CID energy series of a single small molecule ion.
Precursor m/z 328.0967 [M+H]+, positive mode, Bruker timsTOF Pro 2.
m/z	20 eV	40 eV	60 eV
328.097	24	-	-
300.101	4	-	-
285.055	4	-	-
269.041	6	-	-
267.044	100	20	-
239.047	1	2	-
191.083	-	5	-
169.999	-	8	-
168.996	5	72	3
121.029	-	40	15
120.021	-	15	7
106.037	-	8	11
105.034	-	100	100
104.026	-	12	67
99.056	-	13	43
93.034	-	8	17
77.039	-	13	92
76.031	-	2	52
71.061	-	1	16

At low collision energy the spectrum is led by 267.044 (C11H11N2O4S+); at high energy, 105.034 (C7H5O+) takes over.
formula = C13H17N3O5S
smiles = CON(C)C(=O)c1cccc(S(=O)(=O)N2CCNC(=O)C2)c1
